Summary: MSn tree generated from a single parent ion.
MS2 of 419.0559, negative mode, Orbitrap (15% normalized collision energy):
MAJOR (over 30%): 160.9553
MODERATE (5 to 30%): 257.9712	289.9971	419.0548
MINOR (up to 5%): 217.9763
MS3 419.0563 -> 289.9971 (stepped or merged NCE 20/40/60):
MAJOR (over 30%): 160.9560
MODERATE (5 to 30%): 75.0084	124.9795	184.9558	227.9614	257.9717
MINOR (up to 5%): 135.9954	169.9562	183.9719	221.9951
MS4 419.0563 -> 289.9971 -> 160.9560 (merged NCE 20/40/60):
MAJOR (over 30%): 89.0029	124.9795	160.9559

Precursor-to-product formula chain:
C20H17Cl2N2O4- -(C9H7N)-> C11H10Cl2NO4- -(C5H7NO3)-> C6H3Cl2O-
{"adduct": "[M-H]-", "formula": "C20H18Cl2N2O4", "smiles": "COC(=O)C(Cc1c[nH]c2ccccc12)NC(=O)COc1ccc(Cl)cc1Cl"}
